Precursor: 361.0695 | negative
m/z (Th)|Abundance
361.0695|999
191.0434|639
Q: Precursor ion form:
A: [M+Cl]-
Q: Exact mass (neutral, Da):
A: 326.0991
Q: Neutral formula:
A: C14H13F3N4O2
Q: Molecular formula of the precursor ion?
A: C14H13ClF3N4O2-
Q: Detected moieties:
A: amide, pyridine, trifluoromethyl
Q: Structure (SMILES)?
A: CC(C(=O)NCc1ccncc1)n1nc(C(F)(F)F)ccc1=O
Q: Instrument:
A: Orbitrap ID-X
Q: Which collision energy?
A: NCE 15
